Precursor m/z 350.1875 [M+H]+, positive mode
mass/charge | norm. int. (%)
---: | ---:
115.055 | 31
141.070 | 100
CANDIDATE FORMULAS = C16H26F3N3S (+0.8 ppm), C13H27F4N3OS (-2.5 ppm), C21H23N3O2 (+3.4 ppm); 37 CHNOPSFCl formulas within 10 ppm
FORMULA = C21H23N3O2
SMILES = Cc1cc(CC(=O)N2CCN(Cc3cccc4ccccc34)CC2)no1
INSTRUMENT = Bruker timsTOF Pro 2
COLLISION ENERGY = 60 eV
CCS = 179.6
